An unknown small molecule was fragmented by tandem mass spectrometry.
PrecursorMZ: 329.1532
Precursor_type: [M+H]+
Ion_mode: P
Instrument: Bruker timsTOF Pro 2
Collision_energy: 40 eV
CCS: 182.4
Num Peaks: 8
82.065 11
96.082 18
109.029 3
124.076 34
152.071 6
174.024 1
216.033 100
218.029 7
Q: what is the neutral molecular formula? C15H24N2O4S
Annotation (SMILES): Cc1oc(S(=O)(=O)N(C)C)cc1C(=O)N1CC(C)(C)C1(C)C
